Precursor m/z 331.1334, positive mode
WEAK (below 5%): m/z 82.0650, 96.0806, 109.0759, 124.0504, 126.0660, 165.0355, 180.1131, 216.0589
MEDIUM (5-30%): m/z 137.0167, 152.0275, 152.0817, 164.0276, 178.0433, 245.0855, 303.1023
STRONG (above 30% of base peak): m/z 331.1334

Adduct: [M+H]+
Formula: C15H18N6OS
Fragments: 303.1023 C13H15N6OS+; 164.0276 C7H6N3S+; 152.0275 C6H6N3S+
Smiles: CCn1c(C2CCN(c3ncnc4ccsc34)CC2)n[nH]c1=O
Instrument: Orbitrap ID-X
Collision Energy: stepped or merged NCE 20/60
